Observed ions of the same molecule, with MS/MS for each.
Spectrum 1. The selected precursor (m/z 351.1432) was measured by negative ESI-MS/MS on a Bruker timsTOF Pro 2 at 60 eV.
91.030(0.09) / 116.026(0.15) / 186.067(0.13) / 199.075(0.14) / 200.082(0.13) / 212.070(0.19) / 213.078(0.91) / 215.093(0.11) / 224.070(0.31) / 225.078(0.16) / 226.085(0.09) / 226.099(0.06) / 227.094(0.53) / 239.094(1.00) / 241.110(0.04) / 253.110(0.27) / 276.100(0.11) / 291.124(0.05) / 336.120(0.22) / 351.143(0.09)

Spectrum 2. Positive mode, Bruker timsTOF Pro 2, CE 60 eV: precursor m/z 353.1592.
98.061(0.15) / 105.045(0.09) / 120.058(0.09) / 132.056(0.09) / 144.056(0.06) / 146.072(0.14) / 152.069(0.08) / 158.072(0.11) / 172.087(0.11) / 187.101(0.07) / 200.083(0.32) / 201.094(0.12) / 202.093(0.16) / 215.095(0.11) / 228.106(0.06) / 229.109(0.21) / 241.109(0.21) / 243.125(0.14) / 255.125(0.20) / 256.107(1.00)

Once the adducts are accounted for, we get 352.1505 from 351.1432 as [M-H]-, 352.1519 from 353.1592 as [M+H]+.
1. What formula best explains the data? C17H19F3N4O
2. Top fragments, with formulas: from the [M+H]+ precursor, 255.125 C14H15N4O+, 243.125 C13H15N4O+, 241.109 C13H13N4O+, 229.109 C12H13N4O+, 200.083 C11H10N3O+
3. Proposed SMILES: CCc1cc(=O)[nH]c(-c2ccc(N3CCCC(C(F)(F)F)C3)nc2)n1
